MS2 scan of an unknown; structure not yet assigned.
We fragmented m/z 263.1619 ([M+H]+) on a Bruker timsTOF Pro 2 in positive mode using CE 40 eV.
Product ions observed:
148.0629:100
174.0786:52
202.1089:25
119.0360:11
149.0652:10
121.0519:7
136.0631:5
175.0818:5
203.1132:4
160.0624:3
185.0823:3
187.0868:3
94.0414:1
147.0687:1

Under [M+H]+, neutral M equals 263.1619 - 1.0073 = 262.1546 Da.
The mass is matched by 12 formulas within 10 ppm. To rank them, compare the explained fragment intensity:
C12H18N6O +1.6 ppm, 91%
C9H19FN6O2 -2.8 ppm, 91%
C10H23N4O2P -4.7 ppm, 86%
C11H23ClN4O -5.4 ppm, 85%
Candidate C12H18N6O preferred (+1.6 ppm, RDBE 7); candidates such as C9H19FN6O2 achieve the same coverage only with more heteroatom kinds.
Fragment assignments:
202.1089 C10H12N5+, loss of C2H7NO
174.0786 C8H8N5+, loss of C4H11NO
148.0629 C6H6N5+, loss of C6H13NO
136.0631 C5H6N5+, loss of C7H13NO; protonated adenine
121.0519 C5H5N4+, loss of C7H14N2O
119.0360 C5H3N4+, loss of C7H16N2O
The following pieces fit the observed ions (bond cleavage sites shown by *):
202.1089 *C1CCN(c2ncnc3nc[nH]c23)CC1
136.0631 *N(*)c1ncnc2nc[nH]c12
121.0519 *c1ncnc2nc[nH]c12
119.0360 *c1ncnc2nc[nH]c12
The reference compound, OCCNC1CCN(c2ncnc3nc[nH]c23)CC1, has the formula C12H18N6O.
